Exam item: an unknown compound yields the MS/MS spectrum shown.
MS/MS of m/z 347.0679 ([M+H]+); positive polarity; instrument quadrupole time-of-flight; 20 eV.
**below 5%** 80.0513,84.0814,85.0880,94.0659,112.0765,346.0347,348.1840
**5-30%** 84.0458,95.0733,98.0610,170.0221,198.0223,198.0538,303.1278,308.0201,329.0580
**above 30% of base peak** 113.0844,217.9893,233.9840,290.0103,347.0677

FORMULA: C14H13F3N2O3S
GROUPS: amide, sulfone, nitrile, benzene ring, trifluoromethyl
SMILES: CC(C(=O)NC1CC1)S(=O)(=O)c1ccc(C#N)c(C(F)(F)F)c1
